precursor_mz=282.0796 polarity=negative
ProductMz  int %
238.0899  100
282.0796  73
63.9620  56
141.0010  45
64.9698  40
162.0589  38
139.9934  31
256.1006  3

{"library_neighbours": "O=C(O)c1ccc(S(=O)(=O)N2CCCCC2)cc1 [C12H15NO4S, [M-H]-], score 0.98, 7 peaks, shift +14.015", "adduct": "[M-H]-", "formula": "C13H17NO4S", "fragments": "238.0899 C12H16NO2S-; 162.0589 C6H12NO2S-; 141.0010 C6H5O2S-; 139.9934 C6H4O2S-; 64.9698 HO2S-; 63.9620 O2S-", "smiles": "CC1CCN(S(=O)(=O)c2ccc(C(=O)O)cc2)CC1", "name": "4-[(4-methylpiperidin-1-yl)sulfonyl]benzoic acid", "instrument": "Orbitrap ID-X", "collision_energy": "stepped or merged NCE 20/30/60"}
